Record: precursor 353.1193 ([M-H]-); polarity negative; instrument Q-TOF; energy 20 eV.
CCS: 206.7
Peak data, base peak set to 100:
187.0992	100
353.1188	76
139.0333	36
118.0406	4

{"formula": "C17H18N6OS", "name": "4-(5-cyanopyridin-2-yl)-N-(4-cyclopropyl-1,3-thiazol-2-yl)piperazine-1-carboxamide", "smiles": "N#Cc1ccc(N2CCN(C(=O)Nc3nc(C4CC4)cs3)CC2)nc1"}
